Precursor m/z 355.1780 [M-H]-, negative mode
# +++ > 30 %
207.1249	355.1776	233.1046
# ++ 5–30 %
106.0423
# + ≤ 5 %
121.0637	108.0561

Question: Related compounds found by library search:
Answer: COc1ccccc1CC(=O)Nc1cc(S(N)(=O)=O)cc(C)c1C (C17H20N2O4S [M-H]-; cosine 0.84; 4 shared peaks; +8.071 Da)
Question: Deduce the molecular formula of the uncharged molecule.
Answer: C19H24N4O3
Question: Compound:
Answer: 2-(2-methoxyphenyl)-N-[(3S,4S)-3-[(2-methylpyrimidin-4-yl)amino]oxan-4-yl]acetamide
Question: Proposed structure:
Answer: COc1ccccc1CC(=O)NC1CCOCC1Nc1ccnc(C)n1
Question: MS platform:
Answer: Bruker timsTOF Pro 2
Question: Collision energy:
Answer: 20 eV
Question: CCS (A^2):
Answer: 186.8
